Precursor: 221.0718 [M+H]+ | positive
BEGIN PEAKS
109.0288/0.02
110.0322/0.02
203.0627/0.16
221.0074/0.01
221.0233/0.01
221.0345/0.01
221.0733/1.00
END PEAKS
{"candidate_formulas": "C11H9FN2O2 (-1.3 ppm), C8H13ClF4 (+1.5 ppm), C6H10ClFN6 (+2.6 ppm), C14H8N2O (+3.9 ppm); 6 CHNOPSFCl formulas within 5 ppm", "formula": "C11H9FN2O2", "smiles": "Cc1nc2cc(F)cc(C(=O)O)c2nc1C", "instrument": "Orbitrap ID-X", "collision_energy": "NCE 20%"}
